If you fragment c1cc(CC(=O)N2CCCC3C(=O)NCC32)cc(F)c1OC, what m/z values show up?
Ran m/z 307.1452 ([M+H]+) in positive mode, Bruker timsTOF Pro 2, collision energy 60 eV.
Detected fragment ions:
77.0391 33
80.0500 3
82.0292 2
83.0314 3
84.0813 3
91.0543 5
96.0375 16
96.0812 8
98.0605 3
105.0340 22
109.0451 10
123.0918 3
124.0322 9
124.0760 11
139.0558 100
141.1024 7
CCS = 174.8
